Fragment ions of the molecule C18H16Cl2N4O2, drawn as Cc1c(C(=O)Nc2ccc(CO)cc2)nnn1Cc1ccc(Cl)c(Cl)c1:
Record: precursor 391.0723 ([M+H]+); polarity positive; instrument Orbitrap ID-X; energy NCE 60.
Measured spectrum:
158.9765 (100.0), 106.0650 (29.3), 122.9995 (2.8), 136.0077 (2.2), 67.0177 (2.1)
